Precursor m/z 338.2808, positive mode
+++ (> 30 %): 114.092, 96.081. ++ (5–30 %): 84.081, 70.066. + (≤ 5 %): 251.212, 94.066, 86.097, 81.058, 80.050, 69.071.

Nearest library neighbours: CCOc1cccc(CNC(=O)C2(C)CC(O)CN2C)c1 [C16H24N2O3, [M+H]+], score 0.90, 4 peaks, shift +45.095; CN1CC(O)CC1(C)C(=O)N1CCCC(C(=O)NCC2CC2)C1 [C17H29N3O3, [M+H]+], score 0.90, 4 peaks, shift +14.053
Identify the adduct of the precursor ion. [M+H]+
Identify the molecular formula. C19H35N3O2
Precursor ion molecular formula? C19H36N3O2+
Q: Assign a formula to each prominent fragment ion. 114.092 C6H12NO+; 96.081 C6H10N+; 86.097 C5H12N+; 84.081 C5H10N+; 70.066 C4H8N+
What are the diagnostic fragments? 70.066 = pyrrolinium (proline/pyrrolidine immonium)
In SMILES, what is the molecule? C1CC(NC(=O)C(C)CC2CCCC2)CN1CCN1CCOCC1
Which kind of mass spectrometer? Bruker timsTOF Pro 2
Energy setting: 60 eV
Collision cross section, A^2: 184.2
